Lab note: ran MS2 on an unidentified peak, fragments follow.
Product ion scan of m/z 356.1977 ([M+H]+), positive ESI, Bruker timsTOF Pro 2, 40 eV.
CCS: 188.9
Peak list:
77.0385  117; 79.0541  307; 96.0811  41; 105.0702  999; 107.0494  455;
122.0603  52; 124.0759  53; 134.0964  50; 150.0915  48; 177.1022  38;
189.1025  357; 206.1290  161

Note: [M+H]+ assumed; M = 356.1977 - 1.0073 = 355.1904 Da.
Filtering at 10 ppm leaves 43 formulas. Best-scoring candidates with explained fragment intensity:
C13H25N9OS +0.4 ppm, 100%
C17H26FN3O4 -0.9 ppm, 100%
C20H25N3O3 +2.3 ppm, 100%
C15H26ClN7O +4.8 ppm, 100%
C14H26N7O2P +5.2 ppm, 100%
Coverage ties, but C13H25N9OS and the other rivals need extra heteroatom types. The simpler C20H25N3O3 is right (+2.3 ppm; RDBE 10).
Given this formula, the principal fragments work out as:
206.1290 C11H16N3O+, loss of C9H10O2
189.1025 C11H13N2O+, loss of C9H13NO2
124.0759 C7H10NO+, loss of C13H16N2O2
122.0603 C7H8NO+, loss of C13H18N2O2
105.0702 C8H9+, loss of C12H17N3O3
79.0541 C6H7+, loss of C14H19N3O3
77.0385 C6H5+, loss of C14H21N3O3; phenyl
Compound: Cc1ccccc1CC(=O)NCC1CC(c2nc(C3CC3)no2)CC1O; Formula: C20H25N3O3
